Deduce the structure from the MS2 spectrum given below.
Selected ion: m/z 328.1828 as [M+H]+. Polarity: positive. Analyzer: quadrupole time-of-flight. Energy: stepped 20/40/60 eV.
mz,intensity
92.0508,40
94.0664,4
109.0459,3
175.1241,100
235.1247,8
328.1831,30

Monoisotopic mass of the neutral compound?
327.1747
What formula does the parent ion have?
C19H23FN3O+
Fragment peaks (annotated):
235.1247 C13H16FN2O+
Deduce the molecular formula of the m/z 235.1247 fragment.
C13H16FN2O+
Mass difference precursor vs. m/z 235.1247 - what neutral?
C6H7N
What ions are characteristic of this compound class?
109.0459 = fluorobenzyl
State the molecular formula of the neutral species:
C19H22FN3O
Degrees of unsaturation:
10
Substructures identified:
amide; tertiary amine; benzene ring; pyridine; piperidine; aryl fluoride
What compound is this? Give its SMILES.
O=C(NCc1ccc(F)cc1)C1CCCCN1Cc1cccnc1
